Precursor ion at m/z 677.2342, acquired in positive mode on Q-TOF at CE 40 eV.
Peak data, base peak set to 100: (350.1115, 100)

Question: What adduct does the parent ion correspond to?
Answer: [2M+Na]+
Question: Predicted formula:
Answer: C17H17N3O4
Question: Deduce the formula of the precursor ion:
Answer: C34H34N6NaO8+
Question: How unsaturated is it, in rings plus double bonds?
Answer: 11
